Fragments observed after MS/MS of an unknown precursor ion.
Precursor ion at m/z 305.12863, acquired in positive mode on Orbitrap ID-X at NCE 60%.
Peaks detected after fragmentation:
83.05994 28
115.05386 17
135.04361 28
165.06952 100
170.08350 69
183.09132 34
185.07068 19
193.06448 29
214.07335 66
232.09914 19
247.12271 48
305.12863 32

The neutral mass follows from [M+H-H2O]+ as 305.12863 + 17.0033 = 322.1319 Da.
24 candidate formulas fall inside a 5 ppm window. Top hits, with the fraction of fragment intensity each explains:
C10H20FN6O3P +0.2 ppm, 100%
C19H18N2O3 +0.5 ppm, 100%
C9H16F2N8O3 +1.8 ppm, 100%
C16H19FN2O4 -3.0 ppm, 79%
C13H19N6O2P +3.7 ppm, 79%
Rather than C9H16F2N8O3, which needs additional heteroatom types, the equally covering C19H18N2O3 is selected (+0.5 ppm, RDBE 12).
Subformula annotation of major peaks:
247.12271 C17H15N2+, loss of C2H2O2
214.07335 C12H10N2O2+, loss of C7H7
183.09132 C12H11N2+, loss of C7H6O2
170.08350 C11H10N2+, loss of C8H7O2
165.06952 C13H9+, loss of C6H8N2O2
The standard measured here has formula C19H18N2O3 and structure Cn1ccnc1CC(O)(c1ccccc1)c1ccc2c(c1)OCO2.
